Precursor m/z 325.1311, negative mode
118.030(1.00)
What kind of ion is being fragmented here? [M-H]-
Top-ranked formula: C17H18N4O3
Major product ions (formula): 118.030 C7H4NO-
Deduced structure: COC1CC(c2ncc[nH]2)N(C(=O)COc2ccc(C#N)cc2)C1
Instrument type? Bruker timsTOF Pro 2
Which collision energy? 20 eV
CCS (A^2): 177.1
